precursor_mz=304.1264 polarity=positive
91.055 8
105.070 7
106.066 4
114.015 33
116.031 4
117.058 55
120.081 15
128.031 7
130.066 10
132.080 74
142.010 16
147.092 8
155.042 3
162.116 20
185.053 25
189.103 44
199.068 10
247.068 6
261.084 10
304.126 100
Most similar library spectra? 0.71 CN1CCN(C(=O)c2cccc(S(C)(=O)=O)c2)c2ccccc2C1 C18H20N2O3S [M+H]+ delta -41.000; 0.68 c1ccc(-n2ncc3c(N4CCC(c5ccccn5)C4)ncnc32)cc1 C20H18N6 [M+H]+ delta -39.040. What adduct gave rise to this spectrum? [M+H]+. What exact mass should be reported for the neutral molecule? 303.1183. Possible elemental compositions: C11H13N9O2 (-0.3 ppm), C16H15F2N3O (+2.7 ppm), C10H17N5O6 (+4.1 ppm), C19H14FN3 (+6.4 ppm), C9H21NO10 (+8.5 ppm); 33 CHNOPSFCl formulas within 10 ppm. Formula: C16H15F2N3O. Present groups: amide, tertiary amine, benzene ring, pyridine, aryl fluoride. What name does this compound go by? 1-(3,5-difluoropyridine-2-carbonyl)-4-methyl-2,3,4,5-tetrahydro-1H-1,4-benzodiazepine. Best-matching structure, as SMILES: CN1CCN(C(=O)c2ncc(F)cc2F)c2ccccc2C1. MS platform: Bruker timsTOF Pro 2. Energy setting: 20/40/60 eV combined.
